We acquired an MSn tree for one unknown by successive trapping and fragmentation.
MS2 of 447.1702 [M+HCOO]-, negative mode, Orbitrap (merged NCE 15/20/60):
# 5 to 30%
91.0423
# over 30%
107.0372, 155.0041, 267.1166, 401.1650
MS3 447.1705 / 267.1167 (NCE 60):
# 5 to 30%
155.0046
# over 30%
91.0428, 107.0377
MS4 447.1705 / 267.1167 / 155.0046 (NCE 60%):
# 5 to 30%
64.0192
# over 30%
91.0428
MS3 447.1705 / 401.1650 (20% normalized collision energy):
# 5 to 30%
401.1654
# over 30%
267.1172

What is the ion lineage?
C21H27N4O5S-, minus C8H8N2O3 gives C13H19N2O2S-, minus C7H14N gives C6H5NO2S-
C21H27N4O5S-, minus CH2O2 gives C20H25N4O3S-
Identify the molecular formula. C20H26N4O3S
SMILES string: CC1CC(C)CN(S(=O)(=O)c2ccc(NC(=O)NCc3cccnc3)cc2)C1
